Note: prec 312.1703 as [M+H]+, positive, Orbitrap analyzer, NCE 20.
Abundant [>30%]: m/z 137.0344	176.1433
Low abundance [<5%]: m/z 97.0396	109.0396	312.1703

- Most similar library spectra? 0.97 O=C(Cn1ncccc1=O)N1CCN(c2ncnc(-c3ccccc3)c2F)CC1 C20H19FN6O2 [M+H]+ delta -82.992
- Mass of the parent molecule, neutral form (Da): 311.1634
- Predicted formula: C18H21N3O2
- Give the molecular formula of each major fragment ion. 176.1433 C12H18N+, 137.0344 C6H5N2O2+
- Which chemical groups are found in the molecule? amide, benzene ring, piperidine
- Canonical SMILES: c1ccnn(CC(=O)N2CCC(Cc3ccccc3)CC2)c1=O
